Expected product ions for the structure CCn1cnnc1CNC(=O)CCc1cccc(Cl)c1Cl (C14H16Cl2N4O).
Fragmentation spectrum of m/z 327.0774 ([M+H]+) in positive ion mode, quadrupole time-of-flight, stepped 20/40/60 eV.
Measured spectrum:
**over 30%** 98.072	127.098
**5 to 30%** 70.040	99.069	102.047	110.072	137.016	172.993	327.078
**up to 5%** 82.040	101.039	158.977
CCS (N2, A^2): 162.9
